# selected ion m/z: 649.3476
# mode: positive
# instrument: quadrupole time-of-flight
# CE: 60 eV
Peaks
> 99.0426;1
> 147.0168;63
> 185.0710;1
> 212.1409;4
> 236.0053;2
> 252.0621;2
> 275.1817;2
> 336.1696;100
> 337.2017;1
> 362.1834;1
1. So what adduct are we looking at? [2M+Na]+
2. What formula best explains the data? C18H23N3O2
3. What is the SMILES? Cc1cc(NC(=O)N(C)C2CCC(c3ccccc3)CC2)no1
